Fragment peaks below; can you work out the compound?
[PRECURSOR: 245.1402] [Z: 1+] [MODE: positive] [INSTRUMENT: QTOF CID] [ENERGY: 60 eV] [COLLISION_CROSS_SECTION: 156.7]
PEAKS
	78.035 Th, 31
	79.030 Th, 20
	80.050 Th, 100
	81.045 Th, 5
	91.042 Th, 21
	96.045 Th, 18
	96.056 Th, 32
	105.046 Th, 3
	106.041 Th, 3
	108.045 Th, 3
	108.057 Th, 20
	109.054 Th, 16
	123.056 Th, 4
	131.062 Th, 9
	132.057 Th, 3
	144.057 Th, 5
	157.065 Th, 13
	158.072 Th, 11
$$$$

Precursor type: [M+H]+. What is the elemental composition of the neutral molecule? C13H16N4O. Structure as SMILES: CC(C)Oc1cc(CNc2ncccn2)ccn1.
